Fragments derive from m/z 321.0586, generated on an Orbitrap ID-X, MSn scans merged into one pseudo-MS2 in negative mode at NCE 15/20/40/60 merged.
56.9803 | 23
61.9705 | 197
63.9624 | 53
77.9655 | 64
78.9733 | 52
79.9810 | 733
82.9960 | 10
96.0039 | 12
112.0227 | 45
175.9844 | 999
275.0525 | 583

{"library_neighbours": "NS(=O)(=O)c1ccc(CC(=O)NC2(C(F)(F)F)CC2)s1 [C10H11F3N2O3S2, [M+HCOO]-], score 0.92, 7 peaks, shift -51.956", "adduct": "[M+HCOO]-", "candidate_formulas": "C10H16N2O3S2 (+0.6 ppm), C7H12ClF3N4O2 (+1.1 ppm), C9H16Cl2F2N2O (-1.4 ppm), C7H14F2N2O5S (+4.5 ppm); 22 CHNOPSFCl formulas within 5 ppm", "formula": "C10H16N2O3S2", "fragments": "275.0525 C10H15N2O3S2-; 175.9844 C5H6NO2S2-; 79.9810 H2NO2S-", "groups": "amide, sulfonamide, thiophene", "smiles": "CCC(C)NC(=O)c1cc(S(N)(=O)=O)c(C)s1"}
